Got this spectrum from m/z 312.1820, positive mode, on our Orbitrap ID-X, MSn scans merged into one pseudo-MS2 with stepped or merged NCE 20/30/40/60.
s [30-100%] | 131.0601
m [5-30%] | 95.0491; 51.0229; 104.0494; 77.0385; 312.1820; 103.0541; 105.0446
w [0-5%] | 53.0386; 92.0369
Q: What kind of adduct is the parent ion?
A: [M+H]+
Q: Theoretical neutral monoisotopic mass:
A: 311.1746
Q: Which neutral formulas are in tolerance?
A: C17H21N5O (+0.4 ppm), C9H23ClFN9 (-0.6 ppm), C9H25N7O3S (+2.5 ppm), C14H22FN5O2 (-3.3 ppm), C15H26N3O2P (-4.9 ppm); 10 CHNOPSFCl formulas within 5 ppm
Q: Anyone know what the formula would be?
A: C17H21N5O
Q: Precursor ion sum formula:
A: C17H22N5O+
Q: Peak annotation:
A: 131.0601 C8H7N2+, 95.0491 C6H7O+, 51.0229 C4H3+
Q: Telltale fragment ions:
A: 77.0385 = phenyl
Q: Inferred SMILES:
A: OC1CC(Cn2cccn2)CC1NCc1cccc2cn[nH]c12
